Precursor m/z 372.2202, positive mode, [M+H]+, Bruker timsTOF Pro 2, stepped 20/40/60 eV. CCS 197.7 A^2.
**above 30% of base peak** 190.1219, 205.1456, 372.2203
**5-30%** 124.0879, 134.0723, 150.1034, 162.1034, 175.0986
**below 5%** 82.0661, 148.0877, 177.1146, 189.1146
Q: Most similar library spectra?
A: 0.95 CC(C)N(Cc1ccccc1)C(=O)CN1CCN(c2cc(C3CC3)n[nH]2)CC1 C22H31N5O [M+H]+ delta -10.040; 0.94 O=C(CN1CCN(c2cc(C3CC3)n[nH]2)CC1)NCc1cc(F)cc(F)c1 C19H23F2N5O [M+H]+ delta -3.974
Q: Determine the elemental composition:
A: C20H26FN5O
Q: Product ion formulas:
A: 82.0661 C5H8N+
Q: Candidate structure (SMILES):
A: CN(Cc1ccccc1F)C(=O)CN1CCN(c2cc(C3CC3)n[nH]2)CC1
Q: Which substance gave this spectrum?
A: 2-[4-(3-cyclopropyl-1H-pyrazol-5-yl)piperazin-1-yl]-N-[(2-fluorophenyl)methyl]-N-methylacetamide
